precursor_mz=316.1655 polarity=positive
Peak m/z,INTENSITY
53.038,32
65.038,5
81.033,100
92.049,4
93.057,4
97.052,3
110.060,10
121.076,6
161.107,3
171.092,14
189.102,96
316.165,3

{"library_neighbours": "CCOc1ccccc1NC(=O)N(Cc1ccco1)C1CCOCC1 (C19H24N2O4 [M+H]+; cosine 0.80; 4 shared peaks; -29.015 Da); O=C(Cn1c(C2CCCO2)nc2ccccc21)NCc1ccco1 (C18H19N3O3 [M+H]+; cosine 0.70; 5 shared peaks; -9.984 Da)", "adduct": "[M+H]+", "candidate_formulas": "C17H21N3O3 (-0.2 ppm), C9H23ClFN7O2 (-1.1 ppm), C10H27ClN5O2P (-2.7 ppm); 16 CHNOPSFCl formulas within 5 ppm", "formula": "C17H21N3O3", "rdbe": "9", "smiles": "O=C(NC1CCOCC1)N(Cc1ccccn1)Cc1ccco1", "instrument": "Orbitrap ID-X, MSn scans merged into one pseudo-MS2", "collision_energy": "NCE 15/20/40/60 merged"}
